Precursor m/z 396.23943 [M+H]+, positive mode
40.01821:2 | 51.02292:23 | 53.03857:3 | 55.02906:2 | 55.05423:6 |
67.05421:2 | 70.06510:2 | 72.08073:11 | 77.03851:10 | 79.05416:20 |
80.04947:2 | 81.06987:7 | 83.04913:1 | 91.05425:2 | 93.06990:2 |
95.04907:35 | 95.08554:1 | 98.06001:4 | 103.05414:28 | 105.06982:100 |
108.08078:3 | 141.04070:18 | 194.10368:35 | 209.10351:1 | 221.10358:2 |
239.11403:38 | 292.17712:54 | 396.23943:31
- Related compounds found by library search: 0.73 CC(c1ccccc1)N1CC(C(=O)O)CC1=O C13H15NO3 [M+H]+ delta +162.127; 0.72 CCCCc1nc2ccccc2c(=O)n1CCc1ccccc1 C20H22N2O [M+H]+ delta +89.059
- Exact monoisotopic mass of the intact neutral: 395.2321
- Which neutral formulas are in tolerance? C22H29N5O2 (+0.1 ppm), C19H30FN5O3 (-2.8 ppm), C21H33NO6 (+3.5 ppm); 18 CHNOPSFCl formulas within 5 ppm
- Empirical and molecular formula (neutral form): C22H29N5O2
- Annotate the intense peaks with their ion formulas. 292.17712 C14H22N5O2+; 105.06982 C8H9+; 95.04907 C6H7O+
- To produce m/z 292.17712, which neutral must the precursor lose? C8H8
- Substructure-indicative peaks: 77.03851 = phenyl
- Best-matching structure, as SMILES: C1CCN(C(=O)c2nnc(N3CCC4(CCOC4)C3)n2CCc2ccccc2)C1
- Instrument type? Orbitrap ID-X, MSn scans merged into one pseudo-MS2
- Energy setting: stepped or merged NCE 20/40/45/60
